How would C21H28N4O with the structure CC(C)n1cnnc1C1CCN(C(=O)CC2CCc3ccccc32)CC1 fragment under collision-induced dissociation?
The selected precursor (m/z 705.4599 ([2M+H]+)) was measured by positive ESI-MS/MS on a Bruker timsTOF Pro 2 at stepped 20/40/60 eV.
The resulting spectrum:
High (above 30% of base peak): 353.2345
Mid (5-30%): 153.1141 / 195.1617 / 311.1872
CCS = 267.3
